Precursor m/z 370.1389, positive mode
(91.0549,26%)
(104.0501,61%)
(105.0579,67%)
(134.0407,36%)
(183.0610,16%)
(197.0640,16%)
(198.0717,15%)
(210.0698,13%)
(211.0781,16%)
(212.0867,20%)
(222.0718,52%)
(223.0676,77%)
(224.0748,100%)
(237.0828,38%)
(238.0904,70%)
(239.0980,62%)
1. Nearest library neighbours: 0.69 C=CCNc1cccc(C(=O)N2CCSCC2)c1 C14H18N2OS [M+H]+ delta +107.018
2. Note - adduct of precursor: [M+H]+
3. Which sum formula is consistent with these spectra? C20H20FN3OS
4. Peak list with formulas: 239.0980 C15H12FN2+, 238.0904 C15H11FN2+, 224.0748 C14H9FN2+, 223.0676 C14H8FN2+, 222.0718 C15H9FN+
5. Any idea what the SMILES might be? Cc1c(NCc2cc(F)ccc2C#N)cccc1C(=O)N1CCSCC1
6. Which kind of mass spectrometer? Bruker timsTOF Pro 2
7. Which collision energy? 60 eV
8. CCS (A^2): 182.5
